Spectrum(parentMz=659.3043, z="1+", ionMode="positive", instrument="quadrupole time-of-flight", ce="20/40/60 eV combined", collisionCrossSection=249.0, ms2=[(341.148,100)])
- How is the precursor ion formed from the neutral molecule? [2M+Na]+
- Molecular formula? C17H22N2O4
- Fragmentation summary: 341.148 C17H22N2NaO4+
